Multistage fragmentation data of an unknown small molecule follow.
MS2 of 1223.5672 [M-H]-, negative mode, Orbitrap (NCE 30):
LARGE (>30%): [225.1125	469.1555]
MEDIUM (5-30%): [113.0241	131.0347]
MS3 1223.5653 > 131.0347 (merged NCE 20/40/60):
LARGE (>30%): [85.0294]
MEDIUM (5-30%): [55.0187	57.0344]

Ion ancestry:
C57H91O28- -(C52H84O24)-> C5H7O4-
Formula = C57H92O28
Smiles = C1(O)CC2(C)C(CC=C3C4CC(C)(C)CCC4(C(=O)OC4OCC(O)C(O)C4OC4OC(C)C(OC5OCC(O)C(OC6OCC(O)(CO)C6O)C5O)C(O)C4O)C(O)CC32C)C2(C)CC(O)C(OC3OC(CO)C(O)C(O)C3O)C(C)(CO)C12
Name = Butyroside B
